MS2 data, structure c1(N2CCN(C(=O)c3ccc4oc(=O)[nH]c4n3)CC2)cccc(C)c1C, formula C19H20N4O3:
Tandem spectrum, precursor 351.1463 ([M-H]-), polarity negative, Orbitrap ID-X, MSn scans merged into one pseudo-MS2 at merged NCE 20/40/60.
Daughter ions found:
351.1462 (100, C19H19N4O3-), 135.0198 (97, C6H3N2O2-), 41.9984 (32, CNO-), 134.0119 (20, C6H2N2O2-), 79.0063 (9), 106.0172 (8, C5H2N2O-), 204.0412 (6, C9H6N3O3-), 148.0276 (5), 50.0035 (2, C3N-)
